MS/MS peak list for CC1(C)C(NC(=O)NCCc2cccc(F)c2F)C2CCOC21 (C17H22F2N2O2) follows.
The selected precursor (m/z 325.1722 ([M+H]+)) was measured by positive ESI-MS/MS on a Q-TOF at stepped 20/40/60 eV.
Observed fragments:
dominant: 125.0969 [C8H13O+] 142.1236 [C8H16NO+] 325.1729 [C17H23F2N2O2+] | intermediate: 69.0702 [C5H9+] 79.0543 [C6H7+] 81.0703 [C6H9+] 83.0494 [C5H7O+] 91.0549 95.0862 [C7H11+] 97.0655 [C6H9O+] 101.0392 107.0863 141.0520 [C8H7F2+] 158.0783 [C8H10F2N+] 201.0841 [C9H11F2N2O+] 219.1062
Ion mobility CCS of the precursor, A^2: 169.9
